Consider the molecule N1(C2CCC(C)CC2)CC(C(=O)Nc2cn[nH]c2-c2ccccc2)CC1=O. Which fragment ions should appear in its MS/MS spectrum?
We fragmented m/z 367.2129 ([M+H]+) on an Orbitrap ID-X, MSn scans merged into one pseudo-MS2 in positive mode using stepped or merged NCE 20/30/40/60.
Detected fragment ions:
Intermediate, 5-30%: 367.2129 [C21H27N4O2+], 224.0821 [C13H10N3O+], 214.0977 [C12H12N3O+], 196.0870 [C12H10N3+], 182.0714 [C11H8N3+], 159.0792 [C9H9N3+], 133.0760 [C8H9N2+], 106.0651 [C7H8N+], 97.1011 [C7H13+], 84.0444 [C4H6NO+], 55.0179 [C3H3O+]
Dominant, >30%: 271.1192 [C14H15N4O2+], 242.0926 [C13H12N3O2+], 160.0869 [C9H10N3+], 126.1277 [C8H16N+], 55.0542 [C4H7+]
